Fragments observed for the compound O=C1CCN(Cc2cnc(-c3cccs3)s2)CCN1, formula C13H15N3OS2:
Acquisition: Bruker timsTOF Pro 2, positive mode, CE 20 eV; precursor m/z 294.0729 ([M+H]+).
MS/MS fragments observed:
strong (>30%): 179.995 [C8H6NS2+] 294.073 [C13H16N3OS2+]
medium (5-30%): 85.077 [C4H9N2+] 127.088 [C6H11N2O+] 167.995 [C7H6NS2+] 265.048 [C12H13N2OS2+]
weak (<5%): 222.005
Collision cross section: 166.1
